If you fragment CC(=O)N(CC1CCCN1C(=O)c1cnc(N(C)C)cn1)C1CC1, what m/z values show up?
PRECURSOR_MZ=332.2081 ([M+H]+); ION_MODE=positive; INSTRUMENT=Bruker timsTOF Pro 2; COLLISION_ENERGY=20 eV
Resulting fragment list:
95.061 <4>; 122.072 <4>; 126.092 <25>; 150.067 <100>; 165.139 <69>; 260.139 <2>; 272.187 <11>; 274.166 <4>; 332.209 <28>
Collision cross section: 177.4
